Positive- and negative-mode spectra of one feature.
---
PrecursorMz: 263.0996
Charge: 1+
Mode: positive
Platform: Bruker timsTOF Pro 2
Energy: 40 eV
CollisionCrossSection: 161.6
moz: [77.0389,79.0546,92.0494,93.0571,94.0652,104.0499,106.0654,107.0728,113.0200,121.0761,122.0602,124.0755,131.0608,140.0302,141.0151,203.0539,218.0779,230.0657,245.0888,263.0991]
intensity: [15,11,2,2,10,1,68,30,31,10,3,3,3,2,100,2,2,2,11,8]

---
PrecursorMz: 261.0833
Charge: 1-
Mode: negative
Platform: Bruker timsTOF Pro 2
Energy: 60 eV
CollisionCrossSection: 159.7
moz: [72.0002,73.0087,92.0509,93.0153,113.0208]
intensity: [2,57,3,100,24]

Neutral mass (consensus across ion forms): 262.0923 from 263.0996 as [M+H]+; 262.0906 from 261.0833 as [M-H]-
Elemental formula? C14H12F2N2O
Determine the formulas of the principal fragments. from the [M+H]+ precursor, 141.0151 C7H3F2O+; 113.0200 C6H3F2+; 107.0728 C7H9N+; 106.0654 C7H8N+; 77.0389 C6H5+
Name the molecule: 3,4-difluoro-N-[(6-methylpyridin-3-yl)methyl]benzamide
Proposed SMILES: Cc1ccc(CNC(=O)c2ccc(F)c(F)c2)cn1
